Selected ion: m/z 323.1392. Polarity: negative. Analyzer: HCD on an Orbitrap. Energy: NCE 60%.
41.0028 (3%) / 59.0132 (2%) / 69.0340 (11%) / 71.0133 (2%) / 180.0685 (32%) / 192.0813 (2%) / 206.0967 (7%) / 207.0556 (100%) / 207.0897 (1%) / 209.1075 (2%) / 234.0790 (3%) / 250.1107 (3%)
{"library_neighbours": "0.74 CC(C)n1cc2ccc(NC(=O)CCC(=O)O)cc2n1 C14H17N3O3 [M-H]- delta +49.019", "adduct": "[M-H]-", "neutral_mass": "324.1474", "formula": "C19H20N2O3", "fragments": "207.0556 C13H7N2O-; 180.0685 C12H8N2-; 69.0340 C4H5O-", "groups": "carboxylic acid; amide; benzene ring; indole", "smiles": "CCn1c2ccccc2c2cc(NC(=O)CCCC(=O)O)ccc21"}
